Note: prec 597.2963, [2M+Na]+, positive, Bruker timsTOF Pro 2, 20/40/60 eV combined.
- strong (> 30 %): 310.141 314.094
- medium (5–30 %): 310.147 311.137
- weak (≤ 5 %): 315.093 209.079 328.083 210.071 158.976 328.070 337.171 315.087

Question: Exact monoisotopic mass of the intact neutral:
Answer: 287.1521
Question: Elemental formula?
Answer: C17H21NO3
Question: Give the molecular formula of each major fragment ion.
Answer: 310.141 C17H21NNaO3+
